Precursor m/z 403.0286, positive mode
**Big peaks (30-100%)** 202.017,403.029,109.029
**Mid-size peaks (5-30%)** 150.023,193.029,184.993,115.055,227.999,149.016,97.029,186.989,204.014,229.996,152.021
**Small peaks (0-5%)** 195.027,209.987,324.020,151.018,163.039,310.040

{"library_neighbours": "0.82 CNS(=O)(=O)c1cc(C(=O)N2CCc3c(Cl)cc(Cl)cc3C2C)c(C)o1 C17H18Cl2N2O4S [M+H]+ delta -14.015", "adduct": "[M+H]+", "candidate_formulas": "C18H9F2N2O5P (-1.0 ppm), C16H16Cl2N2O4S (+1.3 ppm), C9H13Cl2FN8O3S (+5.2 ppm), C10H13F6N2O4PS (-6.1 ppm); 275 CHNOPSFCl formulas within 10 ppm", "formula": "C16H16Cl2N2O4S", "precursor_ion": "C16H17Cl2N2O4S+", "fragments": "310.040 C15H14Cl2NO2+; 227.999 C10H8Cl2NO+; 209.987 C10H6Cl2N+; 202.017 C7H8NO4S+; 184.993 C9H7Cl2+; 149.016 C9H6Cl+; 115.055 C9H7+; 109.029 C6H5O2+", "smiles": "N(C)S(=O)(=O)c1cc(C(=O)N2CCc3c(Cl)cc(Cl)cc3C2)c(C)o1", "instrument": "Bruker timsTOF Pro 2", "collision_energy": "stepped 20/40/60 eV", "ccs": "196.4"}
